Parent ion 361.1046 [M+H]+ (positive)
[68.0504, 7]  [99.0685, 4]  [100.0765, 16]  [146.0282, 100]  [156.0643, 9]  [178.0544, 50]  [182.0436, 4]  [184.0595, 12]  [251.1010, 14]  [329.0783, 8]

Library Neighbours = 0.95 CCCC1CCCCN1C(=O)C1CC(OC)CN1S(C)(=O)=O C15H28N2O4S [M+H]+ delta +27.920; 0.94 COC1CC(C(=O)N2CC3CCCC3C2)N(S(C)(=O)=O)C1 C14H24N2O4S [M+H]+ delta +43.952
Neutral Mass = 360.0967
Formula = C12H19F3N2O5S
Smiles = COC1CC(C(=O)N2CCC(O)(C(F)(F)F)C2)N(S(C)(=O)=O)C1
Name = 1-[(2R,4S)-1-methanesulfonyl-4-methoxypyrrolidine-2-carbonyl]-3-(trifluoromethyl)pyrrolidin-3-ol
Instrument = Bruker timsTOF Pro 2
Collision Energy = 40 eV
Ccs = 172.9
